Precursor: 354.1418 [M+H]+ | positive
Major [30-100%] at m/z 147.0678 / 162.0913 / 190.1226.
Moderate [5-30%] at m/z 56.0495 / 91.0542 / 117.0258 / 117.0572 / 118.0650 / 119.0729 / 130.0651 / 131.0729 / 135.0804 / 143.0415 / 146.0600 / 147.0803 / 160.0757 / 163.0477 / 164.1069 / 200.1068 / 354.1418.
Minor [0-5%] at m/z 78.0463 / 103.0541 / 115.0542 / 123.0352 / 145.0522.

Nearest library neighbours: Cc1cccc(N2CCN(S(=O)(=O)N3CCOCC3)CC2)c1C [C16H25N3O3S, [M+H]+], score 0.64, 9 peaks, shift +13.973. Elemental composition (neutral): C17H18F3N3O2. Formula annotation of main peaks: 190.1226 C12H16NO+; 162.0913 C10H12NO+; 147.0678 C9H9NO+. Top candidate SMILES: COc1cccc2c1CN(C(=O)C(C)n1ccc(C(F)(F)F)n1)CC2. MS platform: Orbitrap ID-X, MSn scans merged into one pseudo-MS2. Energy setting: stepped or merged NCE 20/30/40/60.
